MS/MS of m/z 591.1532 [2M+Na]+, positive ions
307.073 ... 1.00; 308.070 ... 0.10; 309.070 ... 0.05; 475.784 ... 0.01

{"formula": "C12H16N2O4S", "instrument": "Bruker timsTOF Pro 2", "collision_energy": "20/40/60 eV combined", "ccs": "229.7"}
